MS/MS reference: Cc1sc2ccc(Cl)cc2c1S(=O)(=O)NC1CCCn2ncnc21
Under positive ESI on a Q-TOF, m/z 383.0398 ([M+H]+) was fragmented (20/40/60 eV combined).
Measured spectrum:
122.0717 | 1.00
134.0187 | 0.09
180.9879 | 0.36
196.9827 | 0.27
383.0404 | 0.58
